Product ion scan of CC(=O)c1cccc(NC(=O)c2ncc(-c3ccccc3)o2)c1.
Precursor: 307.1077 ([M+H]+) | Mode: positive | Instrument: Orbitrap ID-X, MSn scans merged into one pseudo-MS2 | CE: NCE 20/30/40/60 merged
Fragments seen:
**large (>30%)** 89.0384 [C7H5+],116.0493 [C8H6N+],190.0497
**medium (5-30%)** 63.0228,91.0540 [C7H7+],105.0334 [C7H5O+],106.0649 [C7H8N+],146.0598 [C9H8NO+],162.0548 [C9H8NO2+],172.0392 [C10H6NO2+],247.0299,307.1079 [C18H15N2O3+]
